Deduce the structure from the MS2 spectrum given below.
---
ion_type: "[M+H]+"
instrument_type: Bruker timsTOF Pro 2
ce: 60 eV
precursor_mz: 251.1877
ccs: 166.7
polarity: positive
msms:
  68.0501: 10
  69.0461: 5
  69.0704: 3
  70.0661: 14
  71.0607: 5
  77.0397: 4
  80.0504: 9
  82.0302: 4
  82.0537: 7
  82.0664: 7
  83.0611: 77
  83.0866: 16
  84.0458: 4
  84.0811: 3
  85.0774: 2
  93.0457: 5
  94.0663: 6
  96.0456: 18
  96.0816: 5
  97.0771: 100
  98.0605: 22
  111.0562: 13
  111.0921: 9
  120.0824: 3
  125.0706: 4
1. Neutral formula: C13H22N4O
2. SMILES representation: Cc1c(C(=O)NCCC2(C)CCCC2)nnn1C
